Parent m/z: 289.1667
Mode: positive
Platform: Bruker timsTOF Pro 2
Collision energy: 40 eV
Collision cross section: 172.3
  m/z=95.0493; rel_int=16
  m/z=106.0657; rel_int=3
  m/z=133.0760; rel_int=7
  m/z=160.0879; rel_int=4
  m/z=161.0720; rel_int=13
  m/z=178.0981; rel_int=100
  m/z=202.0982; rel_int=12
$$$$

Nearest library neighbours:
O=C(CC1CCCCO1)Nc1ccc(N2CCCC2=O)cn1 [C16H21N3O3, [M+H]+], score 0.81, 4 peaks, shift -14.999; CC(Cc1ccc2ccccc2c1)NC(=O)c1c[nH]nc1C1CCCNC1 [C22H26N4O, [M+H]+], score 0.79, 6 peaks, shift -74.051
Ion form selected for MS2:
[M+H]+
Q: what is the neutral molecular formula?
C15H20N4O2
Annotated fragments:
202.0982 C11H12N3O+, 178.0981 C9H12N3O+, 161.0720 C9H9N2O+, 160.0879 C9H10N3+, 133.0760 C8H9N2+, 106.0657 C7H8N+, 95.0493 C6H7O+
Does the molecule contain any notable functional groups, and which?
amide, piperidine, pyrazole, alkyne
Write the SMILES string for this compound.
n1cc(C(N)=O)c(C2CCCCN2C(=O)C#CC(C)C)[nH]1
